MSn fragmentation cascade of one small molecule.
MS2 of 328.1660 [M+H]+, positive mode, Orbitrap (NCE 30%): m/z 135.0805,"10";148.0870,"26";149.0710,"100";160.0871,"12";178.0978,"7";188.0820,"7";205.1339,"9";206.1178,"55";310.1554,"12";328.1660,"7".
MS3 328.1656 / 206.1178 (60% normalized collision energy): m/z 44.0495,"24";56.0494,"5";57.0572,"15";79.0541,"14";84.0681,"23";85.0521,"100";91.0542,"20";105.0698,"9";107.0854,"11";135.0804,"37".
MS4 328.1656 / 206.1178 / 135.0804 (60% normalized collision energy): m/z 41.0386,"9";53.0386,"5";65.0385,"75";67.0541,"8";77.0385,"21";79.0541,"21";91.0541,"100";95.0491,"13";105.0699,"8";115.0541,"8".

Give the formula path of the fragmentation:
C18H22N3O3+, minus C6H6N2O gives C12H16NO2+, minus C3H5NO gives C9H11O+
Determine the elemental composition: C18H21N3O3
Write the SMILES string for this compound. Cc1ccc(OCC(=O)NCCNC(=O)c2ccccn2)cc1C
